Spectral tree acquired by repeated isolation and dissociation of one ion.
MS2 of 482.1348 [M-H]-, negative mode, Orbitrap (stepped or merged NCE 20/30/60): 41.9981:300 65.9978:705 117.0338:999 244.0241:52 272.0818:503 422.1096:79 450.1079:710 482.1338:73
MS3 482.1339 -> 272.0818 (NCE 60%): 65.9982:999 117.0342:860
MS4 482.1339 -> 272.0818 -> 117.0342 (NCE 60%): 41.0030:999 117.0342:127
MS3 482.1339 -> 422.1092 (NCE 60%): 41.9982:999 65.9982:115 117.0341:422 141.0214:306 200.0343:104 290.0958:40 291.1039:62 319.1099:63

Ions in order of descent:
C27H20N3O6- -(C10H10O5)-> C17H10N3O- -(C9H5N3)-> C8H5O-
Formula: C27H21N3O6
Smiles: c1ccccc1-c1n[nH]c(=O)c(C(=O)Nc2cc(C(=O)OC)ccc2C(=O)OC)c1-c1ccccc1
